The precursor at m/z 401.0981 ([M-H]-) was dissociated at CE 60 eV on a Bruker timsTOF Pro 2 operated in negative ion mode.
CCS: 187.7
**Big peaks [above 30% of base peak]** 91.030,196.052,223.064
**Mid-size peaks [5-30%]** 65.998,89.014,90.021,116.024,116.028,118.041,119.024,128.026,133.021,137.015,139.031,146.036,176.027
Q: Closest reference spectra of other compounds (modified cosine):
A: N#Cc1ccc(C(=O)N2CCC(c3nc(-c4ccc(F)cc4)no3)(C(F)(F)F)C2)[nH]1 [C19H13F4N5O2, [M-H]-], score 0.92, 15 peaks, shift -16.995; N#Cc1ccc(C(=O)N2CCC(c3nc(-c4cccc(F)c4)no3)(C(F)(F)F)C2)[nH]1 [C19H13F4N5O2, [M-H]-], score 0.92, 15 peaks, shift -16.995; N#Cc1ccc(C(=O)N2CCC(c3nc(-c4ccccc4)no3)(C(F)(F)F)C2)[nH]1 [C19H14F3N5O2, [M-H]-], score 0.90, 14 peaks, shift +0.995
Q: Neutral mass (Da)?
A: 402.1052
Q: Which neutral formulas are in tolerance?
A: C18H13F3N6O2 (+0.4 ppm), C14H23N6O2PS2 (-1.9 ppm), C17H23ClF4O2S (+2.6 ppm); 204 CHNOPSFCl formulas within 10 ppm
Q: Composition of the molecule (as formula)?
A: C18H13F3N6O2
Q: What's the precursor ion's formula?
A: C18H12F3N6O2-
Q: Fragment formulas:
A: 196.052 C11H6N3O-; 146.036 C7H4N3O-; 128.026 C7H2N3-; 119.024 C6H3N2O-; 118.041 C6H4N3-; 116.024 C6H2N3-; 91.030 C5H3N2-; 89.014 C5HN2-
Q: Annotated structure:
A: N#Cc1ccc(C(=O)N2CCC(c3nc(-c4cccnc4)no3)(C(F)(F)F)C2)[nH]1
